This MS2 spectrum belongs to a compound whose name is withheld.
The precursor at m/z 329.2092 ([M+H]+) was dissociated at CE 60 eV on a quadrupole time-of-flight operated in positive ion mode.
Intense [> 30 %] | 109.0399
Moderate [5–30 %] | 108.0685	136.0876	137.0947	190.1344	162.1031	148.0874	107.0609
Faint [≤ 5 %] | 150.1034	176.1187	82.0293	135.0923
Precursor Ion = C17H25N6O+
Formula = C17H24N6O
Smiles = Cc1cc(N2CCC(CNC(=O)c3cnn(C)c3)CC2)nc(C)n1
